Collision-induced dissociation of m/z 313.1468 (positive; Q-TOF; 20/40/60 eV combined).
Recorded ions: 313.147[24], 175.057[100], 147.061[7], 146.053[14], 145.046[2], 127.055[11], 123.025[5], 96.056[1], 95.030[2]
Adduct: [M+H]+
Formula: C17H17FN4O
Smiles: c1cc(F)ccc1-c1ccc(CNC2CCc3ncnn3C2)o1
